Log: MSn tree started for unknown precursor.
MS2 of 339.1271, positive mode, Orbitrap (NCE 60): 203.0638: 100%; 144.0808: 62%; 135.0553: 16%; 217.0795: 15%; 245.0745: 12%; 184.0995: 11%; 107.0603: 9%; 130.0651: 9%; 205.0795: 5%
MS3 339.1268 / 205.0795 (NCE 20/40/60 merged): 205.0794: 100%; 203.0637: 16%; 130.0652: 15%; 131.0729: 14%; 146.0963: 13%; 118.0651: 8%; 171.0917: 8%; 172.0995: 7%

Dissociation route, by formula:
C18H19N4OS+, minus C7H6N2O gives C11H13N2S+
{"adduct": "[M+H]+", "formula": "C18H18N4OS", "smiles": "c1ccccc1-n1c(SCC(=O)Nc2ccccn2)nc(C)c1C"}
